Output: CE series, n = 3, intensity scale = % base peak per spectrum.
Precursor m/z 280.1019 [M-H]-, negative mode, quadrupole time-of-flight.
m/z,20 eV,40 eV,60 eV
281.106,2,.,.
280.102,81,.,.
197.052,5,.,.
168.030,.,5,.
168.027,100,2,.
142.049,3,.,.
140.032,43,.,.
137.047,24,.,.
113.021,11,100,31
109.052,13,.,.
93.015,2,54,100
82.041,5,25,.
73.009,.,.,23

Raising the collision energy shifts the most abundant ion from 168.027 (C8H4F2NO-) to 93.015 (C6H2F-).
Formula	C12H13F2N5O
Name	1-[(3,5-difluorophenyl)methyl]-3-[(1-methyl-1H-1,2,4-triazol-5-yl)methyl]urea
Smiles	Cn1ncnc1CNC(=O)NCc1cc(F)cc(F)c1
